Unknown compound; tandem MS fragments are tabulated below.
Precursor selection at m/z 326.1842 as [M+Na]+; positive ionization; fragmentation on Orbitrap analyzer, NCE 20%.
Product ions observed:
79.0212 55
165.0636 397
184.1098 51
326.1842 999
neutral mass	303.1947
fragments	184.1098 C11H15NNa+, 165.0636 C6H10N2NaO2+
formula	C17H25N3O2
rdbe	7
smiles	CC(NC(=O)N1CCCC1Cc1ccccc1)C(=O)N(C)C
